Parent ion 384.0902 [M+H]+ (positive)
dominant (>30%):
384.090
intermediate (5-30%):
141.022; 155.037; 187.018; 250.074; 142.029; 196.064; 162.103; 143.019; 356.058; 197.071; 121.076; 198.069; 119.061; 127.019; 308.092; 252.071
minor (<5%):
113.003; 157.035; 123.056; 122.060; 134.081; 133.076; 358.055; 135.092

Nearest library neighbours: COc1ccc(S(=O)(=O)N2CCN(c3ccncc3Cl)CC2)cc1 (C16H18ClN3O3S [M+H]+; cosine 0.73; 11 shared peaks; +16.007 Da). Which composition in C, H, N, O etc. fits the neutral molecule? C15H18ClN5O3S. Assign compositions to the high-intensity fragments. 196.064 C9H11ClN3+; 155.037 C7H8ClN2+; 141.022 C6H6ClN2+. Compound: 1-(3-chloropyridin-4-yl)-4-{5H,6H,7H-pyrazolo[3,2-b][1,3]oxazine-3-sulfonyl}piperazine. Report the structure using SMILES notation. c1(Cl)cnccc1N1CCN(S(=O)(=O)c2cnn3c2OCCC3)CC1. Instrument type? Bruker timsTOF Pro 2. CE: stepped 20/40/60 eV. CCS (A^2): 186.3.
